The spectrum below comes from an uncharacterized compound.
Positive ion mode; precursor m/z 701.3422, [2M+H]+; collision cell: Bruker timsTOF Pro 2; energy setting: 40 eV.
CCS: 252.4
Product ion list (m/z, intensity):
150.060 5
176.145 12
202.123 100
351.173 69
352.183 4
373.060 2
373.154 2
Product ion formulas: 351.173 C18H27N2O3S+; 202.123 C13H16NO+; 176.145 C12H18N+. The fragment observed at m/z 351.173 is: C18H27N2O3S+. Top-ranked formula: C18H26N2O3S. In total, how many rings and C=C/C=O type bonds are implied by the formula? 7. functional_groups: sulfone, urea, benzene ring, piperidine. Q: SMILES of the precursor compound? O=C(NC1CCCS(=O)(=O)C1)N1CCCCC1Cc1ccccc1.
